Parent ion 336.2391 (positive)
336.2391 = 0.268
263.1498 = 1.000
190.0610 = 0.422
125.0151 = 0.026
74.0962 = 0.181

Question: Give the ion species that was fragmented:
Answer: [M+H]+
Question: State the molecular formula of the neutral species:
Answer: C17H29N5O2
Question: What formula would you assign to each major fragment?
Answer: 263.1498 C13H19N4O2+; 190.0610 C9H8N3O2+; 74.0962 C4H12N+
Question: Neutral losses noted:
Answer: C4H11N (diethylamine) to 263.1498
Question: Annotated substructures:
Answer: urea; pyridine
Question: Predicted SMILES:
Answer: CCN(CC)C(=O)Nc1cc(NC(=O)N(CC)CC)c(C)nc1C
Question: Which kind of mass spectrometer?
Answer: Orbitrap ID-X
Question: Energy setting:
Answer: NCE 20%
